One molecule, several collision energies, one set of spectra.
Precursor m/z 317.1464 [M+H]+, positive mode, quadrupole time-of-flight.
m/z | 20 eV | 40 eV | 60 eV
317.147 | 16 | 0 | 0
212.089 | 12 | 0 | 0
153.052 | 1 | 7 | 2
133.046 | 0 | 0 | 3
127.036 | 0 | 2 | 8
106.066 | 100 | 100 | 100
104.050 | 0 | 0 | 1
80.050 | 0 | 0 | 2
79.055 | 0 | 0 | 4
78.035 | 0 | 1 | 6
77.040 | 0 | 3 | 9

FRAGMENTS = 212.089 C11H12F2NO+
FORMULA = C18H18F2N2O
SMILES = O=C(NCCc1ccncc1)C1(c2c(F)cccc2F)CCC1
